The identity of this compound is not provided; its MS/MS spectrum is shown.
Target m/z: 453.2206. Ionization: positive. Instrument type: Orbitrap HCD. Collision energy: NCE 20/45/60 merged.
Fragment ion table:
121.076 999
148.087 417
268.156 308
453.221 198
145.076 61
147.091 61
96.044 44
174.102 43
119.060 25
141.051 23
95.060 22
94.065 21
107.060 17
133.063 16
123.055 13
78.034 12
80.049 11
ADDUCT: [M+H]+
FORMULA: C24H26F2N6O
SMILES: CC(NC(=O)CCc1ccc(F)c(F)c1)c1cncc(N2CCN(c3ccccn3)CC2)n1
